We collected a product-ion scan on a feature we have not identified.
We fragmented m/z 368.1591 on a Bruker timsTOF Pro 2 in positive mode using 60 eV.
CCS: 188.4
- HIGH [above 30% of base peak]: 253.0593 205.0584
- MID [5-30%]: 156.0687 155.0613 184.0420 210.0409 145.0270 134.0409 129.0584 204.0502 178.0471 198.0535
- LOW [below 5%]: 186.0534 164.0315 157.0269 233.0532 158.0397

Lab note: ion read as [M+H]+, so M = 368.1591 - 1.0073 = 367.1518 Da.
Tolerance 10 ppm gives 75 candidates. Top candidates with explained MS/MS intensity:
C13H18FN9O3 +0.4 ppm, 96%
C14H22N7O3P -1.0 ppm, 95%
C15H22ClN7O2 -1.4 ppm, 95%
C19H24F2NO2P +1.5 ppm, 100%
C18H20F3N3O2 +2.9 ppm, 100%
Rather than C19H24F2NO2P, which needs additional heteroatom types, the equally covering C18H20F3N3O2 is selected (+2.9 ppm, RDBE 9).
Reading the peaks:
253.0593 C12H8F3N2O+, loss of C6H13NO
210.0409 C10H5F3N2+, loss of C8H16NO2
156.0687 C10H8N2+, loss of C8H13F3NO2
145.0270 C7H4F3+, loss of C11H17N3O2
The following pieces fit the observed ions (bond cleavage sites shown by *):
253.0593 *C(=O)c1cc(C)n(-c2cccc(C(F)(F)F)c2)n1
210.0409 *c1cc(*)n(-c2cccc(C(F)(F)F)c2)n1
156.0687 *c1cccc(-n2nc(*)cc2C)c1
145.0270 *c1cccc(C(F)(F)F)c1
The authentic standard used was N,5-dimethyl-N-{[(2R)-oxolan-2-yl]methyl}-1-[3-(trifluoromethyl)phenyl]-1H-pyrazole-3-carboxamide, C18H20F3N3O2, SMILES Cc1cc(C(=O)N(C)CC2CCCO2)nn1-c1cccc(C(F)(F)F)c1.
